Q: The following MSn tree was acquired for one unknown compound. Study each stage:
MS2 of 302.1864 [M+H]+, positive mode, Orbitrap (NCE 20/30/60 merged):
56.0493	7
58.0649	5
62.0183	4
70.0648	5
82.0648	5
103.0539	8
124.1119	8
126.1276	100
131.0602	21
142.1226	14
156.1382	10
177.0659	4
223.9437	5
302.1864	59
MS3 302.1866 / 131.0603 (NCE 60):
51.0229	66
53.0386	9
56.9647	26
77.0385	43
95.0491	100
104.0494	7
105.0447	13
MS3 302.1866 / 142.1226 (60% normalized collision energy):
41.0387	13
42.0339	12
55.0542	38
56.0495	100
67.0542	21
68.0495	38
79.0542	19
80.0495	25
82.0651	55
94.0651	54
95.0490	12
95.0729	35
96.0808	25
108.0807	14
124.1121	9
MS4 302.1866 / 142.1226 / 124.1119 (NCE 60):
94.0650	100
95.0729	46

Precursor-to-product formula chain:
C17H24N3O2+, minus C9H17NO2 gives C8H7N2+
C17H24N3O2+, minus C9H8N2O gives C8H16NO+, minus H2O gives C8H14N+
FORMULA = C17H23N3O2
SMILES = CCC1(CO)CCN(C(=O)Cn2cc3ccccc3n2)CC1
